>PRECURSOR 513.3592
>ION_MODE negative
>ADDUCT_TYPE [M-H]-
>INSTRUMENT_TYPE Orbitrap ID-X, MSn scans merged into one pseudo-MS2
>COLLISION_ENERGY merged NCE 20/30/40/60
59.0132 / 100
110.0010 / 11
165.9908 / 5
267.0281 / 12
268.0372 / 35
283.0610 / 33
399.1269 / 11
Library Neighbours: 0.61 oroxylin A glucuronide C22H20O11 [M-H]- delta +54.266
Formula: C32H50O5
Class: Lipids and lipid-like molecules > Prenol lipids
Smiles: CC(=O)OC1CCC2(C)C(CCC3(C)C2C(O)C=C2C4C(C)C(C)CCC4(C)CCC23C)C1(C)C(=O)O
Name: 3-O-acetyl-11-hydroxy-beta-boswellic acid
